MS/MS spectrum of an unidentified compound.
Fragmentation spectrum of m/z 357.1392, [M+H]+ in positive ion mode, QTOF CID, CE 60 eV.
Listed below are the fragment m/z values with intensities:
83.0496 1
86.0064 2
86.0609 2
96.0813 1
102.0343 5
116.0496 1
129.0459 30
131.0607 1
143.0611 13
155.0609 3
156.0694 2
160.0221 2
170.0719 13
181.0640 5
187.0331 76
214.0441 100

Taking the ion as [M+H]+, the neutral mass is 357.1392 - 1.0073 = 356.1319 Da.
Of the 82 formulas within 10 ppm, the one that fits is C18H20N4O2S (+3.4 ppm, RDBE 11).
Here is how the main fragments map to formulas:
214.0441 C11H8N3S+, loss of C7H13NO2
170.0719 C10H8N3+, loss of C8H13NO2S
143.0611 C9H7N2+, loss of C9H14N2O2S
129.0459 C8H5N2+, loss of C10H16N2O2S
102.0343 C7H4N+, loss of C11H17N3O2S
Substructures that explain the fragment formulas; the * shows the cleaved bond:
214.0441 *Cn1c(-c2cscn2)nc2ccccc21
129.0459 *Cn1c(*)nc2ccccc21
We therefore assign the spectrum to CN(CC1CCOC1)C(=O)Cn1c(-c2cscn2)nc2ccccc21, a compound of formula C18H20N4O2S.
The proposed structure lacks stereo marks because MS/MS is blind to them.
